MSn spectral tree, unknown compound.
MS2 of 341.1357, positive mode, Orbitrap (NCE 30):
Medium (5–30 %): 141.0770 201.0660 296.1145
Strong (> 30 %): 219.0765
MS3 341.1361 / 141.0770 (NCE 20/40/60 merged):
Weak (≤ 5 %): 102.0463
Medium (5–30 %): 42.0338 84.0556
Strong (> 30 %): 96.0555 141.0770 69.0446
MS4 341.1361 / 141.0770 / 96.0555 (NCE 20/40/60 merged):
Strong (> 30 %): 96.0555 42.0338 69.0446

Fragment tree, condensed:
C16H17N6O3+, minus C11H8N2O2 gives C5H9N4O+, minus CH3NO gives C4H6N3+
- Which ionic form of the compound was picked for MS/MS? [M+H]+
- What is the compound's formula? C16H16N6O3
- Annotated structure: COc1cccc(-c2cc(C(=O)Nc3cnn(CC(N)=O)c3)[nH]n2)c1
